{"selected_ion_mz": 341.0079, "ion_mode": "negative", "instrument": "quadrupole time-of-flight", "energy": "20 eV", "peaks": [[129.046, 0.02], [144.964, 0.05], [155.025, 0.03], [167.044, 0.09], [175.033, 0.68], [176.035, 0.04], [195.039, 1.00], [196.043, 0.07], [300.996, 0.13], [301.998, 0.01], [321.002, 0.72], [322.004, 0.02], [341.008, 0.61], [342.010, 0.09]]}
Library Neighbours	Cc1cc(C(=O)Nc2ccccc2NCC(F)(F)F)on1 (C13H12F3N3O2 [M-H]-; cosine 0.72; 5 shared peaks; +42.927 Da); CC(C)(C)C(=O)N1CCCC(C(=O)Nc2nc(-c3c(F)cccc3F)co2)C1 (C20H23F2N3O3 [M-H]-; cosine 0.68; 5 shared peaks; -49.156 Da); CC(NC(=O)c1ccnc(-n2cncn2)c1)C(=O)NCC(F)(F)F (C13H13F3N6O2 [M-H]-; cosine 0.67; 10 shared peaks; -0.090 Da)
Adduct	[M-H]-
Formula	C12H11Cl2F3N2O2
Precursor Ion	C12H10Cl2F3N2O2-
Smiles	CC(NC(=O)c1cccc(Cl)c1Cl)C(=O)NCC(F)(F)F
